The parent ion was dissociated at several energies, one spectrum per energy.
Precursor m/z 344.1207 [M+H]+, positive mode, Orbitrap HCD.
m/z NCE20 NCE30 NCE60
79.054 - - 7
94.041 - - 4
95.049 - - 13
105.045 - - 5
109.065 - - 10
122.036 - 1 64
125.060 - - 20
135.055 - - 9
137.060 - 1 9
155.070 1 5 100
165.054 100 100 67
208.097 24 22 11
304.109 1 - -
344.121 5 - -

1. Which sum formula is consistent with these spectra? C15H16F3N3O3
2. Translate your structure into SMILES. COc1cc(OC)cc(C(=O)NCCn2ccc(C(F)(F)F)n2)c1
